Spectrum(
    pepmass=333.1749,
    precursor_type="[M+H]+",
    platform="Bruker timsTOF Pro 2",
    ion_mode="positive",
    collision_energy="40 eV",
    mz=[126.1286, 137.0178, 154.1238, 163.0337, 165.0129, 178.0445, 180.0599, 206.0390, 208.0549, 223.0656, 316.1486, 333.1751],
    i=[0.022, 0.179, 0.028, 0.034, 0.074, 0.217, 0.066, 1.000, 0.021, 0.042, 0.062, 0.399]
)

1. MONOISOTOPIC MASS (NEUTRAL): 332.1671
2. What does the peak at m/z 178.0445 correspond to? C8H8N3S+
3. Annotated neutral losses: H3N (ammonia) to 316.1486
4. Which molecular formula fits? C17H24N4OS
5. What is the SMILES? Cc1nc(N)c2c(C)c(C(=O)N3CC(C)CCCC3C)sc2n1
